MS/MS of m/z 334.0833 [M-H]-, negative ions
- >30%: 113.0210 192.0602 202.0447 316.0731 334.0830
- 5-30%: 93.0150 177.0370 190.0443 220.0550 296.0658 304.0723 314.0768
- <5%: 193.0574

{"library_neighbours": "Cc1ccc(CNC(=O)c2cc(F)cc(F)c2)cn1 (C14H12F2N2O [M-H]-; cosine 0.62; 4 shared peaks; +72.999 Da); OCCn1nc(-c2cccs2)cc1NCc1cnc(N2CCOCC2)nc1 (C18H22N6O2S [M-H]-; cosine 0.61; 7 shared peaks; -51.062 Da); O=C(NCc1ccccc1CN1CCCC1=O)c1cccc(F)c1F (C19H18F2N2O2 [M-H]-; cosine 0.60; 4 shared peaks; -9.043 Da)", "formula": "C16H15F2N3OS", "precursor_ion": "C16H14F2N3OS-", "fragments": "316.0731 C16H12F2N3S-, 192.0602 C9H10N3S-, 113.0210 C6H3F2-", "smiles": "Fc1ccc(F)c(CNc2cc(-c3cccs3)nn2CCO)c1", "name": "2-(5-{[(2,5-difluorophenyl)methyl]amino}-3-(thiophen-2-yl)-1H-pyrazol-1-yl)ethan-1-ol", "instrument": "Bruker timsTOF Pro 2", "collision_energy": "20 eV", "ccs": "178.8"}
